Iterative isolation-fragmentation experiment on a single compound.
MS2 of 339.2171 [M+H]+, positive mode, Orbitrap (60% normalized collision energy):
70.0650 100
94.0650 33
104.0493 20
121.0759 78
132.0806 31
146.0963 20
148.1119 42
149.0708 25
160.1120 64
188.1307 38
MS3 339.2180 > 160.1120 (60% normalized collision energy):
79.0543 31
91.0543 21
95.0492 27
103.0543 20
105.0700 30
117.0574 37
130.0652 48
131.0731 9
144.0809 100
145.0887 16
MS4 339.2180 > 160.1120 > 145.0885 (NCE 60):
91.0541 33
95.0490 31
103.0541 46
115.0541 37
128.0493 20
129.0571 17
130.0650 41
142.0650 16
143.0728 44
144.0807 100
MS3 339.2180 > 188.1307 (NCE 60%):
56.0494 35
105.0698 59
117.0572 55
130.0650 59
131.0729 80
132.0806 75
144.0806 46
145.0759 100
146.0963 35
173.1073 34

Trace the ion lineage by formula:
C20H27N4O+ -(C9H13N3O)-> C11H14N+ -(CH3)-> C10H11N+
C20H27N4O+ -(C8H11N2O)-> C12H16N2+
Q: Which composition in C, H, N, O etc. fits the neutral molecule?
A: C20H26N4O
Q: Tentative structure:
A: Cc1cccc(N2CCN(C(=O)C3CCc4cncn4C3)CC2)c1C
Q: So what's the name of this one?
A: 1-(2,3-dimethylphenyl)-4-{5H,6H,7H,8H-imidazo[1,5-a]pyridine-6-carbonyl}piperazine
